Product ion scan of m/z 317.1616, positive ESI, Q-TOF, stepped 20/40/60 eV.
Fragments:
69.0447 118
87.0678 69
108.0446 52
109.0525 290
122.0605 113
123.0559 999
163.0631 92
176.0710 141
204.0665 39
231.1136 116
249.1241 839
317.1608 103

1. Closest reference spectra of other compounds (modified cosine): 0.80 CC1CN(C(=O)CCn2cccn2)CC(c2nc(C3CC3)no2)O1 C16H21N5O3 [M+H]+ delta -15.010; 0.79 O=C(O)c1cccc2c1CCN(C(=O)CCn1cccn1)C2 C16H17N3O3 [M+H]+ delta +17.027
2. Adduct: [M+H]+
3. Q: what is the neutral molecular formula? C16H20N4O3
4. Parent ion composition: C16H21N4O3+
5. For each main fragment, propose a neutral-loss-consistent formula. 249.1241 C13H17N2O3+, 176.0710 C10H10NO2+, 123.0559 C6H7N2O+
6. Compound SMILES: CN(C)C(=O)COc1ccc(NC(=O)CCn2cccn2)cc1
